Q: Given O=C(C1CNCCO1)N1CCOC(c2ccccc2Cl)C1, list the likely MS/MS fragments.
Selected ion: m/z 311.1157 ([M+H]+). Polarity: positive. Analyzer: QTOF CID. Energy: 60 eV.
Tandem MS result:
- HIGH, >30%: 86.0601 [C4H8NO+]
- MID, 5-30%: 154.0415 [C8H9ClN+],144.0814 [C10H10N+],137.0164 [C8H6Cl+],130.0657 [C9H8N+],125.0160 [C7H6Cl+],119.0736 [C8H9N+],118.0661 [C8H8N+],117.0579 [C8H7N+],116.0619 [C9H8+],103.0547 [C8H7+],91.0540 [C7H7+]
